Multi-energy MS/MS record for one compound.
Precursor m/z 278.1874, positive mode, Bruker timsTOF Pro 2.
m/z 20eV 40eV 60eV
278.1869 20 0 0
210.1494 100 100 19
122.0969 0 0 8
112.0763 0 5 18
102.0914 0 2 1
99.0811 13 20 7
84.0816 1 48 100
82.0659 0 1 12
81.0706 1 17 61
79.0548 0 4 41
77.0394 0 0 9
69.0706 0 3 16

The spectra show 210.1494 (C12H20NO2+) as the strongest signal at low energy, with 84.0816 (C5H10N+) taking its place at high energy.
What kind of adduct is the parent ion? [M+H]+. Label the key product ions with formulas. 210.1494 C12H20NO2+, 112.0763 C6H10NO+, 99.0811 C6H11O+, 84.0816 C5H10N+, 82.0659 C5H8N+, 81.0706 C6H9+, 79.0548 C6H7+, 69.0706 C5H9+. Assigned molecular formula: C15H23N3O2. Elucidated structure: CC1(C(=O)N2CCCC2Cn2cccn2)CCOCC1.
